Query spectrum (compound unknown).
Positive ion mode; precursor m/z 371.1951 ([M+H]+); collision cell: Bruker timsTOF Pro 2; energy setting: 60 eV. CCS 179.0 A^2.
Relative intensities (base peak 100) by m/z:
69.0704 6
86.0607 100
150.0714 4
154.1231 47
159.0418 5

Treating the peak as [M+H]+ leaves a neutral of 371.1951 - 1.0073 = 370.1878 Da.
Accurate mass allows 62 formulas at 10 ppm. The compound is C19H25F3N2O2 (+2.7 ppm, 7 rings plus double bonds).
Proposed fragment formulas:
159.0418 C8H6F3+, loss of C11H20N2O2
154.1231 C9H16NO+, loss of C10H10F3NO
150.0714 C9H9FN+, loss of C10H17F2NO2
86.0607 C4H8NO+, loss of C15H18F3NO
69.0704 C5H9+, loss of C14H17F3N2O2
Candidate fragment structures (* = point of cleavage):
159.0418 *Cc1ccccc1C(F)(F)F
154.1231 *C1COCCN1CC1CCC1
86.0607 *C1COCCN1*
69.0704 *CC1CCC1
Output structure CN(Cc1ccccc1C(F)(F)F)C(=O)C1COCCN1CC1CCC1, formula C19H25F3N2O2.
